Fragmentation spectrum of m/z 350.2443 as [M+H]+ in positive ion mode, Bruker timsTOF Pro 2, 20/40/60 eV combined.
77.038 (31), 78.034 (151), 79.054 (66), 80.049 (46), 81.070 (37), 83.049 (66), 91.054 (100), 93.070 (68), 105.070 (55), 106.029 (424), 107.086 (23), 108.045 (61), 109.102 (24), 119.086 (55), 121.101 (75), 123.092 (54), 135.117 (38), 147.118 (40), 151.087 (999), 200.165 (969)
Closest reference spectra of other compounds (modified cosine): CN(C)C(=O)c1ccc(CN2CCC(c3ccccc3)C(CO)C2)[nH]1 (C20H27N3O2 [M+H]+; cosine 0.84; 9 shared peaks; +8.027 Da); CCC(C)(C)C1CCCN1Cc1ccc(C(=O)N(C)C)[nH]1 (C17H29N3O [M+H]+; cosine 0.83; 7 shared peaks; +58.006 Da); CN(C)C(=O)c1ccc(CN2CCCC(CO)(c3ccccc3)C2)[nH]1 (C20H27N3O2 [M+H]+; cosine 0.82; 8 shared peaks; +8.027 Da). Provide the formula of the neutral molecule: C19H31N3O3. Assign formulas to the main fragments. 200.165 C11H22NO2+, 151.087 C8H11N2O+, 106.029 C6H4NO+, 91.054 C7H7+, 78.034 C5H4N+. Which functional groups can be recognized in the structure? amide; alcohol; secondary amine. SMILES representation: C(NC(C1CCOCC1)C1(CO)CCC1)c1ccc(C(=O)N(C)C)[nH]1. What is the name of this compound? 5-[({[1-(hydroxymethyl)cyclobutyl](oxan-4-yl)methyl}amino)methyl]-N,N-dimethyl-1H-pyrrole-2-carboxamide.
